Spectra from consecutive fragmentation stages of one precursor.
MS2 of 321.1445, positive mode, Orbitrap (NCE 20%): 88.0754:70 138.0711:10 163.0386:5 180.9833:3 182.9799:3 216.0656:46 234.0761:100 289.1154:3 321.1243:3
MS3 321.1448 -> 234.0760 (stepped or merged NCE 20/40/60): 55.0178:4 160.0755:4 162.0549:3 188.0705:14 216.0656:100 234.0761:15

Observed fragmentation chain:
C16H21N2O5+ -(C4H9NO)-> C12H12NO4+
Adduct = [M+H]+
Formula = C16H20N2O5
Smiles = C1CN(C(=O)c2ccccc2NC(=O)CCCC(=O)O)CCO1
